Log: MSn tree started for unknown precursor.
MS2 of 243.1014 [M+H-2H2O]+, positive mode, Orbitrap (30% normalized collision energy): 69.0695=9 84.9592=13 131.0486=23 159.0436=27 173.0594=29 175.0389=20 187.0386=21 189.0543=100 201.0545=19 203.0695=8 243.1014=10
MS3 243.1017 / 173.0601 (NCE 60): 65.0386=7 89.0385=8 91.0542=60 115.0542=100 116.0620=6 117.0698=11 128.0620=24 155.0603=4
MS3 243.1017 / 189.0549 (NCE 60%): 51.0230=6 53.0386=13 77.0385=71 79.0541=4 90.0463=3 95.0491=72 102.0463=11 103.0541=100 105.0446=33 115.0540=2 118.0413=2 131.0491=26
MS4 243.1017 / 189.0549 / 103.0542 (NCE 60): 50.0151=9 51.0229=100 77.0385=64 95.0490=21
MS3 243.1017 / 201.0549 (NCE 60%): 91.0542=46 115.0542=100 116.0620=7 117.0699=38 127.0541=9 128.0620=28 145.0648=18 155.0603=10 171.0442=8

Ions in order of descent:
C15H15O3+, minus C4H6O gives C11H9O2+
C15H15O3+, minus C4H6 gives C11H9O3+, minus C3H2O3 gives C8H7+
C15H15O3+, minus C3H6 gives C12H9O3+
Formula	C15H18O5
Smiles	COc1ccc2ccc(=O)oc2c1CC(O)C(C)(C)O
Name	Meranzin
Reported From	Murraya paniculata, Phebalium tuberculosum, Murraya gleniei, Phebalium filifolium, among others
